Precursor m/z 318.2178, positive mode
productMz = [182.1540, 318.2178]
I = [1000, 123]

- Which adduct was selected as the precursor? [M+H]+
- Formulas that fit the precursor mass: C18H27N3O2 (+0.6 ppm), C8H25F2N9O2 (+1.9 ppm), C13H28ClN7 (+3.3 ppm), C16H32NO3P (-4.6 ppm), C13H27F4N3O (+4.7 ppm); 7 CHNOPSFCl formulas within 5 ppm
- Elemental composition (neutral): C18H27N3O2
- Inferred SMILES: c1nc(OCC2CCN(CC3CCOC3)CC2)cc(C2CC2)n1
- Which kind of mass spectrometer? Orbitrap ID-X
- CE: 20% (normalized)
